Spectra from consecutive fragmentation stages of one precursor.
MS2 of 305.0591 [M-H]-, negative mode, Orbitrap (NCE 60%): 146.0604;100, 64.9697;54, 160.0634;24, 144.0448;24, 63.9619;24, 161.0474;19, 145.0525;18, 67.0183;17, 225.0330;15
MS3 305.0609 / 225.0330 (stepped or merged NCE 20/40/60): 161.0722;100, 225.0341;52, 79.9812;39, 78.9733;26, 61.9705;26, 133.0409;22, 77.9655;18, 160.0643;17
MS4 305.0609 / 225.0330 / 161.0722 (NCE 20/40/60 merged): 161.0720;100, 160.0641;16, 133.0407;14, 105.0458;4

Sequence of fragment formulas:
C14H13N2O4S-, minus C5H4O gives C9H9N2O3S-
{"formula": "C14H14N2O4S", "smiles": "O=C1CCc2cc(S(=O)(=O)NCc3ccco3)ccc2N1"}
